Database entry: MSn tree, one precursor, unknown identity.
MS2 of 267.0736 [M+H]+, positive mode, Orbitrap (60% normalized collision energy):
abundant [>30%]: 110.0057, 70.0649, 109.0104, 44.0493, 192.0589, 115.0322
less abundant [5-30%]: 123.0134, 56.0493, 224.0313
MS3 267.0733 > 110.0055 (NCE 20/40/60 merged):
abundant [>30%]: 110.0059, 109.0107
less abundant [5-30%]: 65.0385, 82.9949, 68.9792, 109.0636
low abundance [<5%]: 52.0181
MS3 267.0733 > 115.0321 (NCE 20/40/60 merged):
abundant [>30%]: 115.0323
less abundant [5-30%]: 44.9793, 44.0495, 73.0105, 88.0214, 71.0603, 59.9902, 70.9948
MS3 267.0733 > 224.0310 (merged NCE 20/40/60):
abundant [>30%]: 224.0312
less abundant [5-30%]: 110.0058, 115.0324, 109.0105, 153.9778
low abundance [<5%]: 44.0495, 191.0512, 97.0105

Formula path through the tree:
C11H15N4S2+ -(C6H11N3S)-> C5H4NS+
C11H15N4S2+ -(C7H8N2S)-> C4H7N2S+
C11H15N4S2+ -(C2H5N)-> C9H10N3S2+
Formula	C11H14N4S2
Smiles	c1csc(C2=NN=C(N3CCNCC3)SC2)c1
Name	ZERENEX ZXG007313
